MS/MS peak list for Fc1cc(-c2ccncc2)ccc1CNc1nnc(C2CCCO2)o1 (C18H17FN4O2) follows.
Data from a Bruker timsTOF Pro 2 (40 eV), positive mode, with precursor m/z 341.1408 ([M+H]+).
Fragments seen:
[71.049 3] <C4H7O+>
[186.072 19] <C12H9FN+>
[187.080 100] <C12H10FN+>
[201.083 6] <C12H10FN2+>
[224.083 4]
[228.093 5] <C13H11FN3+>
[229.080 6]
[251.093 4] <C14H11N4O+>
[321.135 5] <C18H17N4O2+>
[341.141 2] <C18H18FN4O2+>
Collision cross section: 194.8
